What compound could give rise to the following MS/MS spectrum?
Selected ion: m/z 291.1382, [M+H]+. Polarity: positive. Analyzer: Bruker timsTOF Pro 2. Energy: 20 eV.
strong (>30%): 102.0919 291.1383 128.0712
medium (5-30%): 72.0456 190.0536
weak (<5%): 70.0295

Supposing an [M+H]+ ion, M works out to 291.1382 - 1.0073 = 290.1309 Da.
Formula: C12H22N2O4S, +3.1 ppm, RDBE 3 (one of 26 candidates at 10 ppm).
Fragment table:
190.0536 C7H12NO3S+, loss of C5H11NO
128.0712 C6H10NO2+, loss of C6H13NO2S
102.0919 C5H12NO+, loss of C7H11NO3S
72.0456 C3H6NO+, loss of C9H17NO3S
Annotated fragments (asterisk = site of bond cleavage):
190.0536 *C(=O)NCC1CCCCS1(=O)=O
128.0712 *C(=O)N1CCOCC1C
102.0919 *N1CCOCC1C
So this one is (3R)-N-[(1,1-dioxo-1lambda6-thian-2-yl)methyl]-3-methylmorpholine-4-carboxamide, C12H22N2O4S, with SMILES N1(C(=O)NCC2CCCCS2(=O)=O)CCOCC1C.
